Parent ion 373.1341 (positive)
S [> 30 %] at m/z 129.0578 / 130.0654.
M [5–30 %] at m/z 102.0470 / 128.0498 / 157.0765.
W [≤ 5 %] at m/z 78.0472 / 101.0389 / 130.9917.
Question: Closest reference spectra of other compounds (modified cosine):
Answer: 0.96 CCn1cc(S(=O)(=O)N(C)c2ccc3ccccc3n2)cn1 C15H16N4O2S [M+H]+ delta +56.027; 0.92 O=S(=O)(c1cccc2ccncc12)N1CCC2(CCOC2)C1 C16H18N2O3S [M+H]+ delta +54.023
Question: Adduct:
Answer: [M+H]+
Question: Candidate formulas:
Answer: C18H20N4O3S (+3.3 ppm), C13H25ClN2O8 (-8.4 ppm), C8H21ClF4N8S (+9.1 ppm); 112 CHNOPSFCl formulas within 10 ppm
Question: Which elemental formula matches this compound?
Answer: C18H20N4O3S
Question: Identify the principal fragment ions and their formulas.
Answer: 157.0765 C10H9N2+; 130.0654 C9H8N+; 129.0578 C9H7N+; 128.0498 C9H6N+
Question: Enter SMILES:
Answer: CN(c1ccc2ccccc2n1)S(=O)(=O)c1cnn(C2CCOCC2)c1
Question: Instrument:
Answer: Bruker timsTOF Pro 2
Question: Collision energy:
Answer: 60 eV
